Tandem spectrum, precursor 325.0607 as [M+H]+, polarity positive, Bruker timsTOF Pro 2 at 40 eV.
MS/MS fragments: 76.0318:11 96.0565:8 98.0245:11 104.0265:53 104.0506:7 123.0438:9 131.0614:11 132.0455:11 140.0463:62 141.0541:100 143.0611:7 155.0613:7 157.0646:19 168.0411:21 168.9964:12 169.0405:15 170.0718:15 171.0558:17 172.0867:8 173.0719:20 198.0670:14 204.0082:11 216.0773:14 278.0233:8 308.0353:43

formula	C12H12N4O5S
smiles	Cn1nc(NS(=O)(=O)c2cccc(C(N)=O)c2)cc1C(=O)O
